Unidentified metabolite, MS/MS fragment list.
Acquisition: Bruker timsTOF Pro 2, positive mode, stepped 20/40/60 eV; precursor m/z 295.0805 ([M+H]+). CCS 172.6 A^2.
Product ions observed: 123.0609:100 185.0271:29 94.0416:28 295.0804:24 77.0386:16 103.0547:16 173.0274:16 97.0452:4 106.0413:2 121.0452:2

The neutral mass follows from [M+H]+ as 295.0805 - 1.0073 = 294.0732 Da.
Accurate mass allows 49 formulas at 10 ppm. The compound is C15H15FO3S (+2.1 ppm, 8 rings plus double bonds).
Explained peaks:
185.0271 C8H9O3S+, loss of C7H7F
123.0609 C8H8F+, loss of C7H8O3S
103.0547 C8H7+, loss of C7H9FO3S
94.0416 C6H6O+, loss of C9H10FO2S
77.0386 C6H5+, loss of C9H11FO3S; phenyl
Putative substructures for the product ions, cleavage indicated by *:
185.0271 *COc1ccc(S(C)(=O)=O)cc1
123.0609 *Cc1cc(F)ccc1C
103.0547 *Cc1cc(*)ccc1C
94.0416 *Oc1ccc(*)cc1
Taken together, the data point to Cc1ccc(F)cc1COc1ccc(S(C)(=O)=O)cc1 (C15H15FO3S).
